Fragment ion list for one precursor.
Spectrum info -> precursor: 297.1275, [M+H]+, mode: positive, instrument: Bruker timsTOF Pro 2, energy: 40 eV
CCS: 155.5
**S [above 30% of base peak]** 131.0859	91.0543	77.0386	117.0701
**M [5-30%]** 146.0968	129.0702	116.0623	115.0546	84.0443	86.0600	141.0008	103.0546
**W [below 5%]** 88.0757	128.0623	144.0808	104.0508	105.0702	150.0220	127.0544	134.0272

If [M+H]+ is correct, the neutral compound is 297.1275 - 1.0073 = 296.1202 Da.
32 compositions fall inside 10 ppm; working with C14H20N2O3S (+2.6 ppm; RDBE 6).
Candidate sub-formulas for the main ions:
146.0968 C10H12N+, loss of C4H9NO3S
131.0859 C10H11+, loss of C4H10N2O3S
129.0702 C10H9+, loss of C4H12N2O3S
117.0701 C9H9+, loss of C5H12N2O3S
116.0623 C9H8+, loss of C5H13N2O3S
91.0543 C7H7+, loss of C7H14N2O3S; benzyl/tropylium
77.0386 C6H5+, loss of C8H16N2O3S; phenyl
Substructures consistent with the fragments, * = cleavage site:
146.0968 *N1CCCC1c1ccccc1
131.0859 *CCCC(*)c1ccccc1
129.0702 *CCCC(*)c1ccccc1
117.0701 *CCC(*)c1ccccc1
In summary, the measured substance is O=S(=O)(N1CCOCC1)N1CCCC1c1ccccc1, of composition C14H20N2O3S.
